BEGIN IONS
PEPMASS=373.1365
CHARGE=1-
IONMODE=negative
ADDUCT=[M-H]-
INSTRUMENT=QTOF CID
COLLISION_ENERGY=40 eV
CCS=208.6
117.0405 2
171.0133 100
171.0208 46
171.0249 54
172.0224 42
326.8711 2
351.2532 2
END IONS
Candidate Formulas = C20H20F2N2O3 (-1.1 ppm), C11H25F2N6O2PS (-7.4 ppm), C15H26F4N2S2 (-9.6 ppm); 103 CHNOPSFCl formulas within 10 ppm
Formula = C20H20F2N2O3
Smiles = COC(C(=O)NC(C)c1ccc2c(c1)CCC(=O)N2)c1cc(F)cc(F)c1
